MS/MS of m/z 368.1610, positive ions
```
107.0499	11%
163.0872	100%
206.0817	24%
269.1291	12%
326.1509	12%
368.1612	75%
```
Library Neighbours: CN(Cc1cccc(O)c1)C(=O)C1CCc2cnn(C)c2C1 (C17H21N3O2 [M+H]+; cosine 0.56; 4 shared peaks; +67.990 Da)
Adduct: [M+H]+
Formula: C20H21N3O4
Fragments: 326.1509 C18H20N3O3+; 269.1291 C16H17N2O2+; 206.0817 C11H12NO3+; 163.0872 C9H11N2O+; 107.0499 C7H7O+
Smiles: CC(=O)Nc1ccc(N2CC(C(=O)NCc3cccc(O)c3)CC2=O)cc1
Instrument: Bruker timsTOF Pro 2
Collision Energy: 20 eV
Ccs: 191.4
